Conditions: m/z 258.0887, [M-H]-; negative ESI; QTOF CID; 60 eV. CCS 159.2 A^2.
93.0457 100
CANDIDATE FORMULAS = C13H13N3O3 (+1.1 ppm), C10H17ClF3NO (+3.5 ppm), C9H17F3NO2P (+4.2 ppm), C12H18ClNO3 (-6.0 ppm), C11H10FN7 (-8.5 ppm); 21 CHNOPSFCl formulas within 10 ppm
FORMULA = C13H13N3O3
FRAGMENTS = 93.0457 C5H5N2-
RDBE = 9
GROUPS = amide, pyridine, furan
SMILES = c1(NC(=O)CCNC(=O)c2ccoc2)ccncc1
